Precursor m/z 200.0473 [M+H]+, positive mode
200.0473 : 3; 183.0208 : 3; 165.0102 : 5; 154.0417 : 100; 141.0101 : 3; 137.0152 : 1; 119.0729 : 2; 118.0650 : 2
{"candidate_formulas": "C9H10ClNO2 (+0.1 ppm), C7H6FN3O3 (+3.5 ppm), C4H11Cl2N5 (+4.4 ppm), C5H8F3N3S (+4.6 ppm); 6 CHNOPSFCl formulas within 5 ppm", "formula": "C9H10ClNO2", "fragments": "165.0102 C9H6ClO+, 154.0417 C8H9ClN+", "smiles": "NC(Cc1ccc(Cl)cc1)C(=O)O", "name": "Fenclonine", "instrument": "Orbitrap ID-X", "collision_energy": "NCE 20%"}
